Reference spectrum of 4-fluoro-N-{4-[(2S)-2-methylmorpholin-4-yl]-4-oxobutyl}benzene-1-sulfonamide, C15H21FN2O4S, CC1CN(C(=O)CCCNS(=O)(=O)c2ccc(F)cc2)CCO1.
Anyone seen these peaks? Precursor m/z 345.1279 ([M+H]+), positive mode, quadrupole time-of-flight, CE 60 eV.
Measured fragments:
peakList:
  170.118: 33
  128.071: 11
  123.036: 4
  112.076: 2
  102.092: 30
  100.076: 3
  95.030: 100
  84.081: 10
  84.045: 3
  75.023: 17
  74.015: 7
  70.029: 33
Collision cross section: 178.0
